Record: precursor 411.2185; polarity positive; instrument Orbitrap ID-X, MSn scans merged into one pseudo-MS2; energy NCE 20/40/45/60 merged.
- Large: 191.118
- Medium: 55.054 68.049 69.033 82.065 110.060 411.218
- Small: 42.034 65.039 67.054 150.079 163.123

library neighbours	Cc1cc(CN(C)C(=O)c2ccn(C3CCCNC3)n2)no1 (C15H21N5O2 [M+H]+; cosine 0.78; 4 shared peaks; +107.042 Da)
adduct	[M+H]+
formula	C23H27FN4O2
rdbe	12
smiles	Cc1nc2n(c(=O)c1CCN1CCC(c3noc4cc(F)ccc34)CC1)CCCC2
name	risperidone
